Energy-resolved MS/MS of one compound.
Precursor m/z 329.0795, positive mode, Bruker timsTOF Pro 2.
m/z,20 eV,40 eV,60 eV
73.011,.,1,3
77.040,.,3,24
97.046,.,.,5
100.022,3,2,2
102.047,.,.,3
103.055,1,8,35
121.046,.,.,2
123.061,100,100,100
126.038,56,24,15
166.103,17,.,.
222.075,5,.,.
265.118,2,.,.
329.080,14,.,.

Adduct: [M+H]+
Fragments: 123.061 C8H8F+
Formula: C14H17FN2O2S2
Smiles: Cc1ccc(CS(=O)(=O)NC(C)c2nc(C)cs2)c(F)c1
